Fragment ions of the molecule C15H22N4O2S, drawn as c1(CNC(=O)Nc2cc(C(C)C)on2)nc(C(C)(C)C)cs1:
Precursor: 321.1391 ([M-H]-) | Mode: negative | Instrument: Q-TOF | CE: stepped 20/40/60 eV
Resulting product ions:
M/Z:
110.062 124.022 124.064 125.030 125.072 140.054 167.070 195.060 321.139
abundance:
20 4 4 13 100 68 26 52 46
label:
[C6H8NO-] [C6H6NS-] [C6H8N2O-] [C6H7NS-] [C6H9N2O-] [C7H10NS-] [C7H9N3O2-] [C9H11N2OS-] [C15H21N4O2S-]
